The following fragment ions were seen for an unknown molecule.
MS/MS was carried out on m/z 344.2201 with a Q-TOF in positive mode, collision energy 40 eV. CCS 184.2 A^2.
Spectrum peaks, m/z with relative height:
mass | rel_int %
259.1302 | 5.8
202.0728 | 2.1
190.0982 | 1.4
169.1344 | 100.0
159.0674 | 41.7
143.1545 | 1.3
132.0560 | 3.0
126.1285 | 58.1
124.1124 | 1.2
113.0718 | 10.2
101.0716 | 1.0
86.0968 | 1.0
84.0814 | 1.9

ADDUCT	[M+H]+
FORMULA	C17H25N7O
RDBE	9
SMILES	CC(CN1CCCCC1)NC(=O)NCc1cccnc1-n1cncn1
